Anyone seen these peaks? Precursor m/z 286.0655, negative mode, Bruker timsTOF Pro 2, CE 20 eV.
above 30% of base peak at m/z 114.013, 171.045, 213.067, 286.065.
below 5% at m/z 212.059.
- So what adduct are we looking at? [M-H]-
- Formula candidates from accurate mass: C14H13N3O2S (-0.2 ppm), C10H16ClF2NO4 (-2.8 ppm), C16H14ClNO2 (+5.1 ppm), C19H10FNO (-6.5 ppm); 40 CHNOPSFCl formulas within 10 ppm
- Formula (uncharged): C14H13N3O2S
- Best-matching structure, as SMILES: Cc1ccc2occ(CC(=O)Nc3nnc(C)s3)c2c1
- Compound: N-(5-methyl-1,3,4-thiadiazol-2-yl)-2-(5-methyl-1-benzofuran-3-yl)acetamide
